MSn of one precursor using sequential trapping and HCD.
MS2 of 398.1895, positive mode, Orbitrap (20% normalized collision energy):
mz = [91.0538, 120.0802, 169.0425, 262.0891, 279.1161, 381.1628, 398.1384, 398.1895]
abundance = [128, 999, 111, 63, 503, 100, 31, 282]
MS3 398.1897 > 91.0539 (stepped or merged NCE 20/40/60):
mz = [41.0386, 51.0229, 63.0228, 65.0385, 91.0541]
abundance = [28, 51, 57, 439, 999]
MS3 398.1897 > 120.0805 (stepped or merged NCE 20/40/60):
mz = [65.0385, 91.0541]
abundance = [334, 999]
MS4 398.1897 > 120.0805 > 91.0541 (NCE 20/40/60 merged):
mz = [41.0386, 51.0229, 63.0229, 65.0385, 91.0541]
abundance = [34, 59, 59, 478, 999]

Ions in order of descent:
C22H28N3O2S+ -(C15H21N3O2S)-> C7H7+
C22H28N3O2S+ -(C14H18N2O2S)-> C8H10N+ -(CH3N)-> C7H7+
Adduct	[M+H]+
Formula	C22H27N3O2S
Smiles	NC(=O)c1c(NC(=O)C2CCCCC2)sc2c1CCN(Cc1ccccc1)C2
